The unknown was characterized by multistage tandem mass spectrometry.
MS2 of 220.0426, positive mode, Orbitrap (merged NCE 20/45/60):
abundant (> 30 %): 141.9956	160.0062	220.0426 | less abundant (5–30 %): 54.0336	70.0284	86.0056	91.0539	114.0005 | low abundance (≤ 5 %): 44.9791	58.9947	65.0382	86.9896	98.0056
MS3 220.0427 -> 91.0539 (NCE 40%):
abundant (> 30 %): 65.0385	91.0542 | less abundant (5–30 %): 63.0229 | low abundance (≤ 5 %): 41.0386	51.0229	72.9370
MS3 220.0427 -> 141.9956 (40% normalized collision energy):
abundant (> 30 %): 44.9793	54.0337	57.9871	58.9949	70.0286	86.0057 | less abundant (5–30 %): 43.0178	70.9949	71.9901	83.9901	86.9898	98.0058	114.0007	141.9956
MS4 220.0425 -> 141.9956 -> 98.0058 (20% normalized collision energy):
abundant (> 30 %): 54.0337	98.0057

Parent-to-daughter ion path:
C11H10NO2S+ -(C4H3NO2S)-> C7H7+
C11H10NO2S+ -(C6H6)-> C5H4NO2S+ -(CO2)-> C4H4NS+
How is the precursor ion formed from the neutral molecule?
[M+H]+
What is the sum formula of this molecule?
C11H9NO2S
Give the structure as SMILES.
O=C(O)c1cnc(Cc2ccccc2)s1
